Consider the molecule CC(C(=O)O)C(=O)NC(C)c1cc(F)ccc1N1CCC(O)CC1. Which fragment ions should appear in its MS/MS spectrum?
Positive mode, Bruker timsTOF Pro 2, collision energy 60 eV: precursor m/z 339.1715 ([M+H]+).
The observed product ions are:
135.049 36 [C8H6FN+]
136.056 22 [C8H7FN+]
148.057 64 [C9H7FN+]
150.073 74 [C9H9FN+]
162.072 100 [C10H9FN+]
178.103 26 [C11H13FN+]
188.088 20 [C12H11FN+]
204.119 47 [C13H15FN+]
